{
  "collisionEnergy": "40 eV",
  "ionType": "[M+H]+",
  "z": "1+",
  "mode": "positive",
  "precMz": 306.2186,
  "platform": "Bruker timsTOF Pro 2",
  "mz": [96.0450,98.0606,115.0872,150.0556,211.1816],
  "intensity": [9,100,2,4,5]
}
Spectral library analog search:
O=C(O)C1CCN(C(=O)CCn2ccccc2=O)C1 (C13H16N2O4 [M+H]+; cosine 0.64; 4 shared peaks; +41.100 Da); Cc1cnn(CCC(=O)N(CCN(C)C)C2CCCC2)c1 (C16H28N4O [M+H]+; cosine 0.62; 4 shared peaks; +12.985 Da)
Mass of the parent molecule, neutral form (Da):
305.2103
Give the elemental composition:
C17H27N3O2
Which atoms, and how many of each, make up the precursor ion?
C17H28N3O2+
Double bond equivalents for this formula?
6
Which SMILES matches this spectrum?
O=C(CCn1ccccc1=O)NCCNC1CCCCCC1
Can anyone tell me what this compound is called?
N-[2-(cycloheptylamino)ethyl]-3-(2-oxo-1,2-dihydropyridin-1-yl)propanamide
